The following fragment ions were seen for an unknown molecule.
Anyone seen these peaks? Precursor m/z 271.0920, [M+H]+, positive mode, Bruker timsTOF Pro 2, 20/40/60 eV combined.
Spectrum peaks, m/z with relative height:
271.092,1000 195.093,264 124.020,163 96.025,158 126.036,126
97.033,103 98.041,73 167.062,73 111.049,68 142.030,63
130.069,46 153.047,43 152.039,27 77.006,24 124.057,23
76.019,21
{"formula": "C12H15FN2O2S", "smiles": "CC1(C)CN(C(=O)c2cncc(F)c2)CCS1=O"}
